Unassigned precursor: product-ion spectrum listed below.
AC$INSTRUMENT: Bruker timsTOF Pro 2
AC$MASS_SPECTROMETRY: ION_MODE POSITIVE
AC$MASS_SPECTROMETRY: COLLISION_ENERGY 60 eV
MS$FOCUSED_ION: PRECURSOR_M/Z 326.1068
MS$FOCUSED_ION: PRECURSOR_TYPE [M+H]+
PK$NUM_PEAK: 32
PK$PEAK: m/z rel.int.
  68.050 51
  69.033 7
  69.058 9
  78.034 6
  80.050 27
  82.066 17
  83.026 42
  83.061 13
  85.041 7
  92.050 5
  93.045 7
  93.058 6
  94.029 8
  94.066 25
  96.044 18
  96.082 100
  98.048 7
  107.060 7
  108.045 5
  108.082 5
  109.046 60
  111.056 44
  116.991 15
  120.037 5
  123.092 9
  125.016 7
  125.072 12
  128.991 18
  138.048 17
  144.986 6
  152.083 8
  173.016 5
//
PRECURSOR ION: C15H18ClFN3O2+
FRAGMENTS: 128.991 C6H3ClF+; 116.991 C5H3ClF+; 109.046 C7H6F+; 96.082 C6H10N+; 96.044 C5H6NO+; 82.066 C5H8N+; 80.050 C5H6N+; 68.050 C4H6N+
DIAGNOSTIC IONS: 109.046 = fluorobenzyl
FORMULA: C15H17ClFN3O2
SMILES: Cc1noc(C2CCN(CCOc3ccc(F)cc3Cl)C2)n1
